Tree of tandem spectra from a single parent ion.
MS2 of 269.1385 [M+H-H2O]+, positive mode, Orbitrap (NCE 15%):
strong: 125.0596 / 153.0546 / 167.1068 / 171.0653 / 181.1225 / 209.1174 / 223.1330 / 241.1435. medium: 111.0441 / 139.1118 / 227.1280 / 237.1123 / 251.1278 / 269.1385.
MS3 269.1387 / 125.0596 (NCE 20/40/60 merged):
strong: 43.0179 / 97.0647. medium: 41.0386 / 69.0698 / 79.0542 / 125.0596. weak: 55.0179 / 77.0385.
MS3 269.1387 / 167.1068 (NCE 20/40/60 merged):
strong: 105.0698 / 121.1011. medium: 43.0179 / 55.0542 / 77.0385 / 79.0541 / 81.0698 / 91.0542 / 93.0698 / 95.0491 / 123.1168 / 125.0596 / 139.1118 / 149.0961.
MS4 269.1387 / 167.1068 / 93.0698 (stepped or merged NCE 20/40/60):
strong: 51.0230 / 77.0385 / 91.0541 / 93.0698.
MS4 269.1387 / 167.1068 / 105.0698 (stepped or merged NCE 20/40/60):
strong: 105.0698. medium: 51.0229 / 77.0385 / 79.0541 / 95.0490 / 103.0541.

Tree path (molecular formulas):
C14H21O5+, minus C7H12O3 gives C7H9O2+
C14H21O5+, minus C4H6O3 gives C10H15O2+, minus C3H6O2 gives C7H9+
C14H21O5+, minus C4H6O3 gives C10H15O2+, minus C2H6O2 gives C8H9+
1. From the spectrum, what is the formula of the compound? C14H22O6
2. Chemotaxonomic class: Fatty alcohols
3. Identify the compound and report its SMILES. CCC(C)(C(=O)CC1C(=O)OC(C)(O)C1C)C(=O)OC
4. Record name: methyl 2-ethyl-4-[(3R,4R,5S)-5-hydroxy-4,5-dimethyl-2-oxooxolan-3-yl]-2-methyl-3-oxobutanoate
5. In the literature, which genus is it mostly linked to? Curvularia
